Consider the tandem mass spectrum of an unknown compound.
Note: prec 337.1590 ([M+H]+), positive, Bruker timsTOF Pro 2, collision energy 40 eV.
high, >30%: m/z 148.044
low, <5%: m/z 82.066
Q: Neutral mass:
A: 336.1508
Q: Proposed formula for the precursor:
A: C17H25N2O3S+
Q: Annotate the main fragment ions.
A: 148.044 C5H10NO2S+
Q: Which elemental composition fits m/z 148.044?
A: C5H10NO2S+
Q: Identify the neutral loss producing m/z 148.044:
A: C12H15NO
Q: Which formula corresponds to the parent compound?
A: C17H24N2O3S
Q: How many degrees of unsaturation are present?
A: 7
Q: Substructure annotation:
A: amide; sulfone; tertiary amine; benzene ring; piperidine
Q: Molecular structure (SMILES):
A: O=C(CN1CCS(=O)(=O)CC1)N1CCC(c2ccccc2)CC1
